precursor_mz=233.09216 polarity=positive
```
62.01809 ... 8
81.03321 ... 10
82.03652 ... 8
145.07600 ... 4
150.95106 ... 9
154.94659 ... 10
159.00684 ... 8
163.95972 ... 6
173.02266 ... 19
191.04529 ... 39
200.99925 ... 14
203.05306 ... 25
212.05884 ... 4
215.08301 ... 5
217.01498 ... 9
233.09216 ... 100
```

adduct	[M+H]+
formula	C12H12N2O3
fragments	191.04529 C9H7N2O3+, 145.07600 C9H9N2+
smiles	CC(C)n1nc(C(=O)O)c2ccccc2c1=O
instrument	Orbitrap ID-X
collision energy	NCE 20
